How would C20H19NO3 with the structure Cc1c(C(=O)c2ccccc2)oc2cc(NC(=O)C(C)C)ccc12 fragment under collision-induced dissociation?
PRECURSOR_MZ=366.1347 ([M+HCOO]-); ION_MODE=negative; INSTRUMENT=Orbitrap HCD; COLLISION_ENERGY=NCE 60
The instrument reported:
abundant, over 30%: 44.998 250.087 [C16H12NO2-] 320.128 [C20H18NO3-]
less abundant, 5 to 30%: 61.988
